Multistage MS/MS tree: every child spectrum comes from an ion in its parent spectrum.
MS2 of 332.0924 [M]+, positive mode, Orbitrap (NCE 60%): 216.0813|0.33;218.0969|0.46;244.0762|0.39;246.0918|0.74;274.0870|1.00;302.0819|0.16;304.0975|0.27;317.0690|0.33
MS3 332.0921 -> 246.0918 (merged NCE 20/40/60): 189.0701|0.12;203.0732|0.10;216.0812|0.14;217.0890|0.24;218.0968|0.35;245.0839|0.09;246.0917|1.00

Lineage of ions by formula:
C20H14NO4+ -(C3H2O3)-> C17H12NO+
Which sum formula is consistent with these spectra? C20H14NO4+
Which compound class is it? Alkaloids and derivatives > Benzophenanthridine alkaloids > Quaternary benzophenanthridine alkaloids
Assign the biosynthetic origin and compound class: Alkaloids / Tyrosine alkaloids
Best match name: Sanguinarine
Inferred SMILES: C[n+]1cc2c3c(ccc2c2ccc4cc5c(cc4c21)OCO5)OCO3
What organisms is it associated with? Chelidonium majus, Sanguinaria canadensis, Papaver somniferum, Eschscholzia californica and 39 more
